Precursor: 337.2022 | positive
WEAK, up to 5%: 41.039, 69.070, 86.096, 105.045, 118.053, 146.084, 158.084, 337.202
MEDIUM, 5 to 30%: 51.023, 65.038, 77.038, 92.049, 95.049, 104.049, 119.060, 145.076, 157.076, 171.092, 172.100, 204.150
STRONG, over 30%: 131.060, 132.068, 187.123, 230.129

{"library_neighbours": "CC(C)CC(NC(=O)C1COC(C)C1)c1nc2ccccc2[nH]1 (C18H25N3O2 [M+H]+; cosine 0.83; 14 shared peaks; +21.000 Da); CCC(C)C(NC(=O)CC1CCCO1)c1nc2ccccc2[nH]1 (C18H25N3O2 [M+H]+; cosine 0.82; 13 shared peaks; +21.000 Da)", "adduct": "[M+H]+", "formula": "C20H24N4O", "fragments": "230.129 C13H16N3O+; 204.150 C12H18N3+; 187.123 C12H15N2+; 132.068 C8H8N2+; 131.060 C8H7N2+", "rdbe": "11", "smiles": "CCC(C)C(NC(=O)NCc1ccccc1)c1nc2ccccc2[nH]1", "instrument": "Orbitrap ID-X, MSn scans merged into one pseudo-MS2", "collision_energy": "stepped or merged NCE 15/20/30/40/60"}
